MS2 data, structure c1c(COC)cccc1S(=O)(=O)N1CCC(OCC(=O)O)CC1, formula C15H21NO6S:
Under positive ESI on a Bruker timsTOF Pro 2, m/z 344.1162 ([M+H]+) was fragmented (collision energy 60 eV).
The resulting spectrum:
[77.0396, 5%] C6H5+, [82.0661, 2%] C5H8N+, [89.0392, 100%] C7H5+, [91.0550, 13%] C7H7+, [121.0654, 7%] C8H9O+
